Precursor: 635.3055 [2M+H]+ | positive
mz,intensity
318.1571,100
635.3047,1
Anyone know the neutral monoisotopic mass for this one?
317.1488
Q: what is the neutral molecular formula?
C15H19N5O3
Top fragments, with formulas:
318.1571 C15H20N5O3+
Which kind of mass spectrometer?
Bruker timsTOF Pro 2
Which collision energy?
20 eV
Collision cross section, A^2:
234.8
